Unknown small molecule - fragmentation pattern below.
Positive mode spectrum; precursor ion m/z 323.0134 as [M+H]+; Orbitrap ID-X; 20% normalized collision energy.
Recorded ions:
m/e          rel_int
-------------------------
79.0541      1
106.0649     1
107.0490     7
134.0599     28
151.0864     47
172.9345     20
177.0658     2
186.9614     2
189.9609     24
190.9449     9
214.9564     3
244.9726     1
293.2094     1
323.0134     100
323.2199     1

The [M+H]+ assignment implies a neutral mass of 323.0134 - 1.0073 = 322.0061 Da.
Allowing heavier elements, C12H11BrN4O2 fits at -1.3 ppm (RDBE 9).
Taking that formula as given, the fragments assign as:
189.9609 C4H5BrN3O+, loss of C8H7NO
172.9345 C4H2BrN2O+, loss of C8H10N2O
151.0864 C8H11N2O+, loss of C4HBrN2O
134.0599 C8H8NO+, loss of C4H4BrN3O
107.0490 C7H7O+, loss of C5H5BrN4O
These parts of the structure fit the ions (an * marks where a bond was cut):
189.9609 *NC(=O)c1[nH]ncc1Br
172.9345 *C(=O)c1[nH]ncc1Br
151.0864 *NN=Cc1ccccc1OC
134.0599 *N=Cc1ccccc1OC
Pretty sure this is COc1ccccc1C=NNC(=O)c1[nH]ncc1Br - formula checks out as C12H11BrN4O2.
